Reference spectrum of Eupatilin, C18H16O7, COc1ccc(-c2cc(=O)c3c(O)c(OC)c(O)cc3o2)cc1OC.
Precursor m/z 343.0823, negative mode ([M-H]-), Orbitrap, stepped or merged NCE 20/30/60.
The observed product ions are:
strong (>30%): 298.011 313.034 [C16H9O7-] 328.058 [C17H12O7-] 343.081 [C18H15O7-]
medium (5-30%): 132.021 [C8H4O2-] 135.008 136.987 147.044 [C9H7O2-] 163.003 [C8H3O4-] 164.982 198.031 214.026 242.021 270.016
weak (<5%): 65.003 226.026 257.009 269.008 327.050 [C17H11O7-]
